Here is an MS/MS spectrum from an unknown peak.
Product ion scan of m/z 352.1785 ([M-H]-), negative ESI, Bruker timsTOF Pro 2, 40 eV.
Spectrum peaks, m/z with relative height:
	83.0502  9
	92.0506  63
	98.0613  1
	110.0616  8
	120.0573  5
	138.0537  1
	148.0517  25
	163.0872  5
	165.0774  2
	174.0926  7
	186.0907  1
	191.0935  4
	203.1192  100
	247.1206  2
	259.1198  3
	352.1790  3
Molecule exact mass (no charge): 353.1852
The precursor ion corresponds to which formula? C19H22N5O2-
Interpreted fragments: 203.1192 C12H15N2O-; 174.0926 C11H12NO-; 163.0872 C9H11N2O-; 148.0517 C7H6N3O-; 120.0573 C6H6N3-; 110.0616 C6H8NO-; 92.0506 C6H6N-; 83.0502 C5H7O-
Annotate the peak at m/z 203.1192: C12H15N2O-
Identify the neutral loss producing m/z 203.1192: C7H7N3O
What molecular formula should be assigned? C19H23N5O2
Double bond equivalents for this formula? 11
Functional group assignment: amide; benzene ring; piperidine
Suggested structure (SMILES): O=C(Nc1ccccc1)C1CCCN(C(=O)C2CCc3[nH]nnc3C2)C1
